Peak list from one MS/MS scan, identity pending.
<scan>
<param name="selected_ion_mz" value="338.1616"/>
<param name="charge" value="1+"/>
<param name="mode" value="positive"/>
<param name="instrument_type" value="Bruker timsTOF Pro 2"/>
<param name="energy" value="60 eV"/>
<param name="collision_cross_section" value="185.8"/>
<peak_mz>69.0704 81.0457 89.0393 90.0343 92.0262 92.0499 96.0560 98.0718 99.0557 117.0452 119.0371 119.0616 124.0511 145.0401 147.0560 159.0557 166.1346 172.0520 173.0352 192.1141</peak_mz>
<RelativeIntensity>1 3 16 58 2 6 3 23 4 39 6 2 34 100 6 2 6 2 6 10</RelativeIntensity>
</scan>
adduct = [M+H]+
formula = C18H19N5O2
smiles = C1CCCC1c1cc(NC(=O)c2n[nH]c3ccccc3c2=O)n(C)n1
name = N-(3-cyclopentyl-1-methyl-1H-pyrazol-5-yl)-4-oxo-1,4-dihydrocinnoline-3-carboxamide
